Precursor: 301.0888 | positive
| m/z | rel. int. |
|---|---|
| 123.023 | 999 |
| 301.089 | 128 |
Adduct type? [M+H]+. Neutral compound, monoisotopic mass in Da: 300.0823. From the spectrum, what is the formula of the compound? C15H10F2N4O. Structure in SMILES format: Nc1nc(-c2ccc(F)cc2)nn1C(=O)c1ccc(F)cc1. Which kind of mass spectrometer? Orbitrap ID-X. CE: 20% (normalized).
